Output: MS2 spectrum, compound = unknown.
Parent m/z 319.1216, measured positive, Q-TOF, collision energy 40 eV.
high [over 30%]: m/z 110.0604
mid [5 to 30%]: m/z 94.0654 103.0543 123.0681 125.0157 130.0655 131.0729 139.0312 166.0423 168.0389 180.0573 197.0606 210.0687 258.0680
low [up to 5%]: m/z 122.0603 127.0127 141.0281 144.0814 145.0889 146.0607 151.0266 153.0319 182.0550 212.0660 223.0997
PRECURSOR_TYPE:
[M+H]+
Molecular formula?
C17H19ClN2O2
IHD?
9
Substructure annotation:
tertiary amine, benzene ring, pyridine, morpholine, aryl chloride
Putative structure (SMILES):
Cn1ccc(CN2CCOC(c3ccc(Cl)cc3)C2)cc1=O
